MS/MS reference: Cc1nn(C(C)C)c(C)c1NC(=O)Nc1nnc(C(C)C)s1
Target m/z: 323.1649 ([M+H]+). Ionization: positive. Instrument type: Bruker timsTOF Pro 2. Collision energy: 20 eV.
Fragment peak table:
strong (>30%): 154.135 [C8H16N3+] 180.114 [C9H14N3O+] 323.165 [C14H23N6OS+]
medium (5-30%): 138.067 [C6H8N3O+] 144.060 [C5H10N3S+]
weak (<5%): 112.088 [C5H10N3+]
